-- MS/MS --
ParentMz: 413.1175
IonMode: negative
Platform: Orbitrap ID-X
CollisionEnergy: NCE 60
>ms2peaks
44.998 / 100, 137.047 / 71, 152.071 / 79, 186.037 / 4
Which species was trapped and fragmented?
[M+HCOO]-
Formula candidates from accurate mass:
C20H20N2O3S (-0.5 ppm), C21H13FN6 (+2.0 ppm), C15H20F4N2O2S (+3.1 ppm), C22H21ClO3 (+3.7 ppm), C10H21N6O7P (-4.4 ppm); 59 CHNOPSFCl formulas within 5 ppm
Which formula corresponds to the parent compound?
C20H20N2O3S
Assigned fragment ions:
186.037 C11H8NS-
Give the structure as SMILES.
c1(-c2ccccc2CNC(=O)Nc2cc(OC)cc(OC)c2)ccsc1
